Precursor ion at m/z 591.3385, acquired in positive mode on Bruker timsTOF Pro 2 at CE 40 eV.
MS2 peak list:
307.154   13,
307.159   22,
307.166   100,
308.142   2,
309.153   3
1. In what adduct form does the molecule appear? [2M+Na]+
2. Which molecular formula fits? C14H24N2O4
